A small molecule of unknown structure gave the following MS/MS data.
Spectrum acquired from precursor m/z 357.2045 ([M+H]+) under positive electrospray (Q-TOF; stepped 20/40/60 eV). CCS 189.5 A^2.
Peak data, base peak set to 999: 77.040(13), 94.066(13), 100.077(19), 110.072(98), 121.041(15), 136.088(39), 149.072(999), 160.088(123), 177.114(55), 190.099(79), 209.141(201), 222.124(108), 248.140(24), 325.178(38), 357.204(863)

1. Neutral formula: C18H24N6O2
2. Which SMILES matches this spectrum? COC1CC(c2nc(C3CC3)n[nH]2)N(C(=O)c2[nH]nc3c2CCCC3)C1
